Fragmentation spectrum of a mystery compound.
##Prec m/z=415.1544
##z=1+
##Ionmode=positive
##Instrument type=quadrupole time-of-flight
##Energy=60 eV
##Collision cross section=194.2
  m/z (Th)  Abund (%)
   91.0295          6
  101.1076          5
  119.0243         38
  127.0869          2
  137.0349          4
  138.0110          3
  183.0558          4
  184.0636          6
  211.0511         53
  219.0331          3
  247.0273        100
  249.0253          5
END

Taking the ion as [M+H]+, the neutral mass is 415.1544 - 1.0073 = 414.1471 Da.
179 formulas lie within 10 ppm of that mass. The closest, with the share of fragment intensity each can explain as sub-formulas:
C19H22N6O3S -0.7 ppm, 100%
C17H16F2N10O -1.3 ppm, 100%
C21H23ClN4O3 +3.0 ppm, 98%
The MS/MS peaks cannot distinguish C21H23ClN4O3 from C19H22N6O3S. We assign C21H23ClN4O3 (+3.0 ppm error, RDBE 12).
Breaking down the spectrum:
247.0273 C12H8ClN2O2+, loss of C9H16N2O
211.0511 C12H7N2O2+, loss of C9H17ClN2O
119.0243 C6H3N2O+, loss of C15H21ClN2O2
101.1076 C5H13N2+, loss of C16H11ClN2O3
91.0295 C5H3N2+, loss of C16H21ClN2O3
Formula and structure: C21H23ClN4O3; O=C(C1CC1)N1CCCN(C(=O)Nc2ccnc(Oc3ccccc3Cl)c2)CC1
